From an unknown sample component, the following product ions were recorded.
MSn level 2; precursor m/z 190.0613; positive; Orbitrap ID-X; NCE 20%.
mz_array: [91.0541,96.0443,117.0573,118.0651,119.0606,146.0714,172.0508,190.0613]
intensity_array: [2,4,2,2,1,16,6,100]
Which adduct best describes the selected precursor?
[M+H]+
Losses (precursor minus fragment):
H2O (water) to 172.0508, CO2 (carbon dioxide) to 146.0714
Q: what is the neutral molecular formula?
C9H7N3O2
Candidate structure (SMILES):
O=C(O)c1cnn(-c2ccccn2)c1
